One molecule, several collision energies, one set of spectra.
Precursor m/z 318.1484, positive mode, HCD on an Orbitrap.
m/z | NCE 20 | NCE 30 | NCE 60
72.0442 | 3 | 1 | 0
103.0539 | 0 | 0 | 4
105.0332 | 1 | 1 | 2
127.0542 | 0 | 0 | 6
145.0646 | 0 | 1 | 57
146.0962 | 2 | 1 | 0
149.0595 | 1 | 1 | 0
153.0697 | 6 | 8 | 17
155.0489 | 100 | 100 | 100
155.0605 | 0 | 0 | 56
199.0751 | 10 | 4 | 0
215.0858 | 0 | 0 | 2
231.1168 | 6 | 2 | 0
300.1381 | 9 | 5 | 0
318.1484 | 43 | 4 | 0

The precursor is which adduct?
[M+H]+
Give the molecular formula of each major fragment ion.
155.0489 C11H7O+; 145.0646 C10H9O+
Formula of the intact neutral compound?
C21H19NO2
Elucidated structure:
c12ccccc1cc(C(=O)N1CCOC(c3ccccc3)C1)cc2
